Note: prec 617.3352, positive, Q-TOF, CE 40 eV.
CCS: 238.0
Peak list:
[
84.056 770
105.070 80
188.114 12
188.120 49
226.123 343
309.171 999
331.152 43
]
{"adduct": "[2M+H]+", "neutral_mass": "308.1637", "formula": "C18H20N4O", "fragments": "309.171 C18H21N4O+; 226.123 C15H16NO+; 84.056 C3H6N3+", "smiles": "Cc1ccccc1COc1cccc(NCc2nncn2C)c1"}
